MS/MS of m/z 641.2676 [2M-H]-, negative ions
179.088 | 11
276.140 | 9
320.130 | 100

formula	C17H20FNO4
fragments	320.130 C17H19FNO4-, 276.140 C16H19FNO2-, 179.088 C11H12FO-
smiles	O=C(O)C1CCN(C(=O)C2(c3cccc(F)c3)CCOCC2)C1
name	1-[4-(3-fluorophenyl)oxane-4-carbonyl]pyrrolidine-3-carboxylic acid
instrument	Bruker timsTOF Pro 2
collision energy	40 eV
ccs	243.5
